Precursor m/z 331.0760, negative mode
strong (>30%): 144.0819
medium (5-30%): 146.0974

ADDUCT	[M-H]-
FORMULA	C16H16N2O4S
FRAGMENTS	146.0974 C10H12N-, 144.0819 C10H10N-
GROUPS	carboxylic acid; aniline nitrogen; sulfonamide; benzene ring; pyridine
SMILES	Cc1cc2c(cc1C)N(S(=O)(=O)c1cc(C(=O)O)ccn1)CC2
INSTRUMENT	Bruker timsTOF Pro 2
COLLISION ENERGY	60 eV
CCS	174.3
